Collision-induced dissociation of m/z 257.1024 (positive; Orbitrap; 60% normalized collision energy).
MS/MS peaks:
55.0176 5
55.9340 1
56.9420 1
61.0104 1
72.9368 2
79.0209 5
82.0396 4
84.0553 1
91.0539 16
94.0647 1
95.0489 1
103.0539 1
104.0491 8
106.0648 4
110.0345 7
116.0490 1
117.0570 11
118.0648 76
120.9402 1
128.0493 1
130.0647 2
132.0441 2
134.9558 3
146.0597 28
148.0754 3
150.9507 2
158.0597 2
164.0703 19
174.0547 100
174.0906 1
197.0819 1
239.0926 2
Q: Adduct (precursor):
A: [M+H]+
Q: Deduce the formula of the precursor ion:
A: C13H13N4O2+
Q: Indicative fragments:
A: 91.0539 = benzyl/tropylium
Q: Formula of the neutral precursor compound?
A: C13H12N4O2
Q: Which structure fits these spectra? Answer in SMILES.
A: C1CC(=O)Nc2ccc(C(=O)Nc3ccn[nH]3)cc21
